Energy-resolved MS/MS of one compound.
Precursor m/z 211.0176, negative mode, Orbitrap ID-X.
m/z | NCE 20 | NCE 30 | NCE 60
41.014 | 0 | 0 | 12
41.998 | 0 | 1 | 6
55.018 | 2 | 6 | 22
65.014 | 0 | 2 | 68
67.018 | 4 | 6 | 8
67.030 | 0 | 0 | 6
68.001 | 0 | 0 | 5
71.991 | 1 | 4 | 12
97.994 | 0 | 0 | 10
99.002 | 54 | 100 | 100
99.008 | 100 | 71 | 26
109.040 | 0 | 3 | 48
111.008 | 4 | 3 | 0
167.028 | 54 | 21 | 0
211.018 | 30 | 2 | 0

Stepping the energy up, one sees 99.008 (C4H3O3-) lose its lead to 99.002 (C3H3N2S-).
Q: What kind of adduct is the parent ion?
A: [M-H]-
Q: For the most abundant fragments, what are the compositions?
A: 167.028 C7H7N2OS-; 99.008 C4H3O3-; 99.002 C3H3N2S-; 55.018 C3H3O-
Q: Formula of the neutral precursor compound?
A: C8H8N2O3S
Q: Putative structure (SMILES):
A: O=C(O)C1CC(=O)N(c2nccs2)C1
